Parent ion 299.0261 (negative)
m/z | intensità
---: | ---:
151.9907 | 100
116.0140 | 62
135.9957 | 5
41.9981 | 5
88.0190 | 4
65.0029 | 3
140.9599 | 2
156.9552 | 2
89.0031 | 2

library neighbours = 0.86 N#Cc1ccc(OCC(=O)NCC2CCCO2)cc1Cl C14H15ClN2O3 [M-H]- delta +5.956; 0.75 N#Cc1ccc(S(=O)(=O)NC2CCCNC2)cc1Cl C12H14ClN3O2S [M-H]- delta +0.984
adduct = [M-H]-
candidate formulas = C12H13ClN2O3S (-0.5 ppm), C5H12F4N4O2S2 (-1.3 ppm), C11H10F5O2P (-1.6 ppm), C8H11F3N4OS2 (+2.5 ppm), C20H9ClO (-2.7 ppm); 37 CHNOPSFCl formulas within 5 ppm
formula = C12H13ClN2O3S
groups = amide; nitrile; sulfonamide; benzene ring; aryl chloride
smiles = CC(C)(C)C(=O)NS(=O)(=O)c1ccc(C#N)c(Cl)c1
instrument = Orbitrap ID-X
collision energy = NCE 60
